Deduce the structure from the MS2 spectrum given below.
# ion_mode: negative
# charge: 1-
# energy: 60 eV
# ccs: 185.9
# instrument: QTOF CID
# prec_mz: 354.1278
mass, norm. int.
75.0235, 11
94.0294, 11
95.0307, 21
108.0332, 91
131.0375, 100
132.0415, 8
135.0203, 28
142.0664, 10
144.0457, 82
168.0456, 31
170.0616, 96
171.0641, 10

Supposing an [M-H]- ion, M works out to 354.1278 + 1.0073 = 355.1351 Da.
Tolerance 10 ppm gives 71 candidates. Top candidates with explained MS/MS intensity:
C16H19F2N3O4 +2.0 ppm, 100%
C12H18FN9OS +3.3 ppm, 100%
C16H22FN3O3S -4.3 ppm, 100%
C10H20F2N7O3P +4.9 ppm, 100%
C19H18FN3O3 +5.2 ppm, 100%
Coverage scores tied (C19H18FN3O3, C16H19F2N3O4); formula set to C19H18FN3O3 (+5.2 ppm, RDBE 12).
Fragments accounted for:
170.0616 C11H8NO-, loss of C8H9FN2O2
168.0456 C11H6NO-, loss of C8H11FN2O2
144.0457 C9H6NO-, loss of C10H11FN2O2
135.0203 C6H3N2O2-, loss of C13H14FNO
108.0332 C5H4N2O-, loss of C14H13FNO2
The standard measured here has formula C19H18FN3O3 and structure CCn1cc(NC(=O)CCc2ncc(-c3ccccc3F)o2)ccc1=O.
